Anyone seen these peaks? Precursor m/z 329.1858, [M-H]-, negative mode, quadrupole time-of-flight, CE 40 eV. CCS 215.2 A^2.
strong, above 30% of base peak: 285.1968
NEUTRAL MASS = 330.1943
CANDIDATE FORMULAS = C17H28F2N2S (-3.2 ppm), C19H26N2O3 (-3.8 ppm), C11H27FN4O6 (+4.9 ppm), C10H22F4N8 (+8.2 ppm); 26 CHNOPSFCl formulas within 10 ppm
FORMULA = C19H26N2O3
FRAGMENTS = 285.1968 C18H25N2O-
GROUPS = carboxylic acid; amide; tertiary amine; benzene ring; piperidine
SMILES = O=C(O)c1ccc(C(=O)NC2CCN(CC3CCCC3)CC2)cc1
NAME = 4-{[1-(cyclopentylmethyl)piperidin-4-yl]carbamoyl}benzoic acid
